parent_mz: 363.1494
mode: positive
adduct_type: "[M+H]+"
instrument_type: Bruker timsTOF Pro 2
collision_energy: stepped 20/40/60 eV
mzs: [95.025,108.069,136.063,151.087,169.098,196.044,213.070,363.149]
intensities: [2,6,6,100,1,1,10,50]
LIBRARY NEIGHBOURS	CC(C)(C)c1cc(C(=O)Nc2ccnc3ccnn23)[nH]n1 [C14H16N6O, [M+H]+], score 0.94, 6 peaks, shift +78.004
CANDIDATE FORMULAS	C17H19F5N2O (+1.0 ppm), C17H22N4O3S (+2.4 ppm), C11H24F2N4O5S (-3.9 ppm), C16H27Cl2F3O (+8.3 ppm), C12H27ClN2O8 (-9.6 ppm); 93 CHNOPSFCl formulas within 10 ppm
FORMULA	C17H22N4O3S
FRAGMENTS	151.087 C8H11N2O+, 136.063 C7H8N2O+, 108.069 C6H8N2+
NAME	2-[1-(3-tert-butyl-1H-pyrazole-5-carbonyl)piperidin-4-yl]-1,3-thiazole-5-carboxylic acid
SMILES	CC(C)(C)c1cc(C(=O)N2CCC(c3ncc(C(=O)O)s3)CC2)[nH]n1
